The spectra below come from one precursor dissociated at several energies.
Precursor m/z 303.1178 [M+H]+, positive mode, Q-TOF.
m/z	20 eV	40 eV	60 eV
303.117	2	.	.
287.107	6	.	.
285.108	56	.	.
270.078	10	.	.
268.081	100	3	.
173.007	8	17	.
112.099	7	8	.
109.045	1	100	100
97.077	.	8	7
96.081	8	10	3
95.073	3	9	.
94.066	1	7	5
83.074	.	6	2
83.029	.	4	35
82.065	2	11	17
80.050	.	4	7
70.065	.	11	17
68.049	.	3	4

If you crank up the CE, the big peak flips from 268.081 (C13H15FNO2S+) to 109.045 (C7H6F+).
fragments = 285.108 C13H18FN2O2S+, 268.081 C13H15FNO2S+, 173.007 C7H6FO2S+, 109.045 C7H6F+, 96.081 C6H10N+, 82.065 C5H8N+, 70.065 C4H8N+
formula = C13H19FN2O3S
smiles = Cc1cc(F)ccc1S(=O)(=O)N1CCC(O)(CN)CC1
